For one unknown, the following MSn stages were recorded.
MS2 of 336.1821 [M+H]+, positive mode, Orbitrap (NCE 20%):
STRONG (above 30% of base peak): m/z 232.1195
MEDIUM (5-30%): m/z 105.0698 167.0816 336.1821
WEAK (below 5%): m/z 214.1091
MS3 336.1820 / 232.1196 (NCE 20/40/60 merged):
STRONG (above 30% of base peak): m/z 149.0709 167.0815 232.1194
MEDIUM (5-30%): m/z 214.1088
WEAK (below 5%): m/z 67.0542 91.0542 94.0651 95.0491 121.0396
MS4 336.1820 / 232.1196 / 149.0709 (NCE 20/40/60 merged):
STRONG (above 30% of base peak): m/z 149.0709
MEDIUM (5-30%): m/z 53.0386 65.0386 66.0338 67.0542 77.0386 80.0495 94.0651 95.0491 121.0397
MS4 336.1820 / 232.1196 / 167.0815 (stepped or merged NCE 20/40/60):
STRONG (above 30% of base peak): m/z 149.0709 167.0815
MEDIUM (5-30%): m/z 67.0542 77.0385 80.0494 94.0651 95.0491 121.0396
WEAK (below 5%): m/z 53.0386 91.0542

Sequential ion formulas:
C19H22N5O+, minus C8H8 gives C11H14N5O+, minus C3H5N3 gives C8H9N2O+
1. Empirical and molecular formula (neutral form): C19H21N5O
2. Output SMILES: CC(c1ccccc1)n1ccc(NC(=O)c2n[nH]c3c2CCCC3)n1
